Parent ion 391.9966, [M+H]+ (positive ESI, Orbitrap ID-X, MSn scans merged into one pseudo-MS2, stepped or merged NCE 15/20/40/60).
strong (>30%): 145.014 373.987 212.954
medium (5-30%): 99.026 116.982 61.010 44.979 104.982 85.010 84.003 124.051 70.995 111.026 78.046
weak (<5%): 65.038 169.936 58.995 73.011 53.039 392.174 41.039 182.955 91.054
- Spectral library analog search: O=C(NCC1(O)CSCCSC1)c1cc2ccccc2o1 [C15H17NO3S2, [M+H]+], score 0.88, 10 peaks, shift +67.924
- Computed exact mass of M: 390.9911
- Write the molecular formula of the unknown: C14H18BrNO3S2
- Major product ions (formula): 373.987 C14H17BrNO2S2+; 212.954 C8H6BrO2+; 145.014 C6H9S2+
- Structure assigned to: 2-Bromo-N-[(6-hydroxy-1,4-dithiepan-6-yl)methyl]-5-methoxybenzamide
- SMILES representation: COc1ccc(Br)c(C(=O)NCC2(O)CSCCSC2)c1
